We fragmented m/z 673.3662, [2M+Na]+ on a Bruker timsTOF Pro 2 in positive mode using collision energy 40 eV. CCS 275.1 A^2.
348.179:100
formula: C17H27NO5
